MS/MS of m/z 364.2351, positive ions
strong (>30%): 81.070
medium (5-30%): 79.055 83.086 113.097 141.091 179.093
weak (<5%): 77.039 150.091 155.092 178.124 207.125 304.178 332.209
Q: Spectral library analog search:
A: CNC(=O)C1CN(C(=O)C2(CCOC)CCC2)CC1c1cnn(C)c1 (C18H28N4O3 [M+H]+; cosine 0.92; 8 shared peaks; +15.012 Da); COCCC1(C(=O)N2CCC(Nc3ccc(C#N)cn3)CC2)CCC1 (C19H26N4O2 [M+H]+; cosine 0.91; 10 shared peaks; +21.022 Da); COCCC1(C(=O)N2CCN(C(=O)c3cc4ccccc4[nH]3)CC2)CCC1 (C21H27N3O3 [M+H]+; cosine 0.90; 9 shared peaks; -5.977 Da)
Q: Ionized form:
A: [M+H]+
Q: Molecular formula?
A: C18H29N5O3
Q: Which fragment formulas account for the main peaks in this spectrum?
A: 113.097 C7H13O+; 81.070 C6H9+; 79.055 C6H7+
Q: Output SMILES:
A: COCCC1(C(=O)N2CCC(N(C)Cc3cc(=O)[nH]c(N)n3)C2)CCC1
Q: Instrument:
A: Bruker timsTOF Pro 2
Q: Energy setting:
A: 40 eV
Q: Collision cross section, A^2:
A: 178.9
